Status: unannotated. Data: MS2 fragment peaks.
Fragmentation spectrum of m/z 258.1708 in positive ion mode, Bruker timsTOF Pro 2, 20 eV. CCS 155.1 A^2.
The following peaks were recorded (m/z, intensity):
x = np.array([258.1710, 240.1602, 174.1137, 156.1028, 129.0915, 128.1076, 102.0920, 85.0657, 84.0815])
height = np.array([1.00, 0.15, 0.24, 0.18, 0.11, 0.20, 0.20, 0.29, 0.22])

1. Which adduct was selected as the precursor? [M+H]+
2. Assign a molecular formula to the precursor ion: C13H24NO4+
3. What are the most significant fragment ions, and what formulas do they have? 240.1602 C13H22NO3+, 174.1137 C8H16NO3+, 156.1028 C8H14NO2+, 129.0915 C7H13O2+, 128.1076 C7H14NO+, 102.0920 C5H12NO+, 85.0657 C5H9O+, 84.0815 C5H10N+
4. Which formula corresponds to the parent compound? C13H23NO4
5. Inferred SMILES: CC(OCC1CCCO1)C(=O)N1CCCC1CO
